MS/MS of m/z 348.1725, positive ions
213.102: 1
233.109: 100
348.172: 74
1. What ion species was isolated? [M+H]+
2. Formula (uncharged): C18H22FN3O3
3. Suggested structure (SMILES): N#Cc1cccc(OCCN2CC(F)CC2C(=O)N2CCOCC2)c1
4. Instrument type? Bruker timsTOF Pro 2
5. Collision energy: 20 eV
6. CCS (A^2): 182.1
